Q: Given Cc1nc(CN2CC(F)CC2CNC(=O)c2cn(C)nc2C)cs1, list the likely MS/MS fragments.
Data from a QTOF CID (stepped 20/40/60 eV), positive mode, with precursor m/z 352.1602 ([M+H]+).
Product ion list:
> 30 %: 112.0219 123.0557 352.1610
5–30 %: 70.9954 213.0861
≤ 5 %: 193.0797 208.0906 234.0704 256.0920
